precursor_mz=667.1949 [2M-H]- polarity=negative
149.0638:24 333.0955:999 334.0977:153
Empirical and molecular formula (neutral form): C13H22N2O4S2
Propose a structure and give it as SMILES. CC(C)(C)CCS(=O)(=O)NCc1cccc(S(N)(=O)=O)c1
Instrument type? Bruker timsTOF Pro 2
Which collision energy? 40 eV
Collision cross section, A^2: 251.7
